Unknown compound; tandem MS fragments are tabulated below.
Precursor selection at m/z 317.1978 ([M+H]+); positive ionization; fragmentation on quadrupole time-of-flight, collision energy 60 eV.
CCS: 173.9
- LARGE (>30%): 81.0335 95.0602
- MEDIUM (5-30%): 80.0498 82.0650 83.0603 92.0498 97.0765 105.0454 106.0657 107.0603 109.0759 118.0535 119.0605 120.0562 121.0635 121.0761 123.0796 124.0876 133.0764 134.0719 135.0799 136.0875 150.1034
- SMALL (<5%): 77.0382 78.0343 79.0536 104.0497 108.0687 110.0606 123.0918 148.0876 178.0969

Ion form [M+H]+; neutral M computed as 317.1978 - 1.0073 = 316.1905.
Accurate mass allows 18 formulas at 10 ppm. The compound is C17H24N4O2 (+1.9 ppm, 8 rings plus double bonds).
Fragment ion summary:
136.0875 C7H10N3+, loss of C10H15NO2
133.0764 C8H9N2+, loss of C9H16N2O2
124.0876 C6H10N3+, loss of C11H15NO2
119.0605 C7H7N2+, loss of C10H18N2O2
109.0759 C6H9N2+, loss of C11H16N2O2
107.0603 C6H7N2+, loss of C11H18N2O2
95.0602 C5H7N2+, loss of C12H18N2O2
83.0603 C4H7N2+, loss of C13H18N2O2
81.0335 C5H5O+, loss of C12H20N4O
Q: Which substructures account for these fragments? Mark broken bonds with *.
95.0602 *C(*)c1cnn(C)c1
83.0603 *c1cnn(C)c1
81.0335 *Cc1ccco1
Compound: CC(CCc1ccco1)NC1CCC(=O)NC1c1cnn(C)c1; Formula: C17H24N4O2
